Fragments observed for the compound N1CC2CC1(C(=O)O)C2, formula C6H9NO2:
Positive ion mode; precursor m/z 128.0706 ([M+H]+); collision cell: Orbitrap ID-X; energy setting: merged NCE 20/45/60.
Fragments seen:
41.0384:0.04
53.0384:0.12
55.0540:0.11
56.0492:0.25
65.0383:0.11
67.0413:0.10
67.0539:0.09
80.0491:0.04
81.0332:0.04
82.0648:0.26
110.0598:0.19
128.0703:1.00
